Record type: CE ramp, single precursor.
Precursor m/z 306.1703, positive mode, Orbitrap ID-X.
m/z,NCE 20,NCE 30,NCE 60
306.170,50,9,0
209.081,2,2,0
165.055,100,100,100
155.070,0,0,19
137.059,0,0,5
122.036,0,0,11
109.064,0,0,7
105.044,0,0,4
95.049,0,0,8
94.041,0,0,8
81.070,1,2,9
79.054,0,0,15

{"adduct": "[M+H]+", "fragments": "165.055 C9H9O3+, 122.036 C7H6O2+, 79.054 C6H7+", "formula": "C17H23NO4", "smiles": "COc1ccc(C(=O)N2CCOC3CCCCC32)cc1OC"}
